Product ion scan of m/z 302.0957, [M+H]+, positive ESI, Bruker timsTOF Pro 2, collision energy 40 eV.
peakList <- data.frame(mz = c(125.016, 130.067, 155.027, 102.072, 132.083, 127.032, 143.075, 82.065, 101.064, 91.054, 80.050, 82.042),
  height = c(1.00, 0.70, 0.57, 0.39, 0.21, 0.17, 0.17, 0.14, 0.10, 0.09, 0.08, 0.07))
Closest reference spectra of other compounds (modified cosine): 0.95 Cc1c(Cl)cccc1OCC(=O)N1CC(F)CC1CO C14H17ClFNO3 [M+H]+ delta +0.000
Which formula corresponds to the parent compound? C14H17ClFNO3
Can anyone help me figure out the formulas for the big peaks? 143.075 C7H10FNO+, 132.083 C6H11FNO+, 130.067 C6H9FNO+, 102.072 C5H9FN+, 82.065 C5H8N+
Molecular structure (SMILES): Cc1cc(Cl)ccc1OCC(=O)N1CC(F)CC1CO
